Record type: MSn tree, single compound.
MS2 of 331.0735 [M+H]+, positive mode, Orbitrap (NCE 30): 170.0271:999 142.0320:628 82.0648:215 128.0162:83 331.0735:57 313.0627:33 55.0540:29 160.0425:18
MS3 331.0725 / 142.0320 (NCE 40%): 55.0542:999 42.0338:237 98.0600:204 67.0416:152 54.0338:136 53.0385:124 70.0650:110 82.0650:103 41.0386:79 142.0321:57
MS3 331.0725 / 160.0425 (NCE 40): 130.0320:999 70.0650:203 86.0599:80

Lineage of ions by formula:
C14H14F3N2O2S+, minus C8H6F3NO gives C6H8NOS+
Which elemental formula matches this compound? C14H13F3N2O2S. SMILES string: Cc1nc(SCC(=O)Nc2cccc(C(F)(F)F)c2)oc1C.
